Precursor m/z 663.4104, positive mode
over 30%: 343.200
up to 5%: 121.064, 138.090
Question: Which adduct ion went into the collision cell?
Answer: [2M+Na]+
Question: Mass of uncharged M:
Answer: 320.2100
Question: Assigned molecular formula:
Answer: C18H28N2O3
Question: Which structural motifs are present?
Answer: alcohol, urea, benzene ring, piperidine
Question: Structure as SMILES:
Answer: CCCOc1ccc(CNC(=O)N2CCC(CO)CC2)c(C)c1
Question: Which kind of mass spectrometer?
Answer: Bruker timsTOF Pro 2
Question: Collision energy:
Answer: 60 eV
Question: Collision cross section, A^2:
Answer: 255.6
